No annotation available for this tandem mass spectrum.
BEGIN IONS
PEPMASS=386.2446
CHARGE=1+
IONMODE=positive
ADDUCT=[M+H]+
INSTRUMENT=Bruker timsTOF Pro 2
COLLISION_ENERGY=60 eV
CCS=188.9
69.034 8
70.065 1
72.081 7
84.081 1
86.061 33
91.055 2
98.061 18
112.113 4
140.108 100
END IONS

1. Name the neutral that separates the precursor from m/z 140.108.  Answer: C14H18N2O2
2. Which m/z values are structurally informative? 72.081 = valine immonium
3. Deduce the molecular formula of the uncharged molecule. C22H31N3O3
4. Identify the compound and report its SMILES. Cc1ccccc1C(=O)NC1CCN(C(=O)C(C(C)C)N2CCCC2=O)CC1
